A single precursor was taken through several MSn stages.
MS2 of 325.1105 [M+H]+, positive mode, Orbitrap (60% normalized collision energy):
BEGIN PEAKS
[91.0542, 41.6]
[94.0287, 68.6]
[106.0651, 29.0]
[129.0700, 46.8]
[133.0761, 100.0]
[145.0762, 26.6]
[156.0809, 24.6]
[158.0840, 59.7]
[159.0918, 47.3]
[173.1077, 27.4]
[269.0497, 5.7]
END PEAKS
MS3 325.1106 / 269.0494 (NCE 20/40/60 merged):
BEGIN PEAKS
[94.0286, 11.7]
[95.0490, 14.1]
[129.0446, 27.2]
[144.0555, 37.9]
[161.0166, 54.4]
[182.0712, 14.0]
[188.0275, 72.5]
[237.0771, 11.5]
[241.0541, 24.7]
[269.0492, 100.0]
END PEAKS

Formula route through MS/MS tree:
C17H17N4OS+, minus C4H8 gives C13H9N4OS+
{"formula": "C17H16N4OS", "smiles": "n12nc(-c3ccc(C(C)(C)C)cc3)sc1nnc2-c1ccco1"}
